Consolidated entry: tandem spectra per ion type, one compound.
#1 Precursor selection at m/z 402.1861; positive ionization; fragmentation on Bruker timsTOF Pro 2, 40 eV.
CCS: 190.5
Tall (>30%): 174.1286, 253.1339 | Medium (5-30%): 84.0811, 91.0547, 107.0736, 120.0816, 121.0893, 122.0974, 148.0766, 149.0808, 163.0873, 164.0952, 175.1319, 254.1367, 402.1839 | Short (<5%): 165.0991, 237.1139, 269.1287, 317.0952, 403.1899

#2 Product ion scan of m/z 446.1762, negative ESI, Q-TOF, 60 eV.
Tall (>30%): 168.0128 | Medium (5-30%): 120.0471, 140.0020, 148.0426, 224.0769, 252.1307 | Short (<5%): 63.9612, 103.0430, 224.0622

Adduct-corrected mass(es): 401.1788 from 402.1861 as [M+H]+; 401.1780 from 446.1762 as [M+HCOO]-.
{"formula": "C21H27N3O3S", "fragments": "from the [M+HCOO]- precursor, 224.0769 C11H14NO2S-, 168.0128 C7H6NO2S-, 148.0426 C5H10NO2S-, 120.0471 C7H6NO-, 63.9612 O2S-", "smiles": "CN(C)c1cccc(C(=O)NCc2ccc(S(=O)(=O)N3CCCCC3)cc2)c1"}
